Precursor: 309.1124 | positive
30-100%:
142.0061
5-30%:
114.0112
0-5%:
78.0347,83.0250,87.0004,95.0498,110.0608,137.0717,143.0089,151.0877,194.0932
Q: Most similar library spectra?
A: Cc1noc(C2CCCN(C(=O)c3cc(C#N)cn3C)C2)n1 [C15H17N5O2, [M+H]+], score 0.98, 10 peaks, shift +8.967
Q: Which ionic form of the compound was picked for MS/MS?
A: [M+H]+
Q: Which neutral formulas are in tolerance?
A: C9H20ClF3N4S (+0.6 ppm), C17H18F2OS (+1.6 ppm), C20H12N4 (-3.5 ppm), C14H17ClN4O2 (+3.6 ppm), C9H18Cl2N8 (+6.4 ppm); 52 CHNOPSFCl formulas within 10 ppm
Q: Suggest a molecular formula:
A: C14H17ClN4O2
Q: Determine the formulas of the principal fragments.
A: 194.0932 C9H12N3O2+; 142.0061 C6H5ClNO+; 114.0112 C5H5ClN+
Q: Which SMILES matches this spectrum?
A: Cc1noc(C2CCCN(C(=O)c3cc(Cl)cn3C)C2)n1
Q: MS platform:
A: Bruker timsTOF Pro 2
Q: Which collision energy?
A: 40 eV
Q: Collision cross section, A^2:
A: 167.3
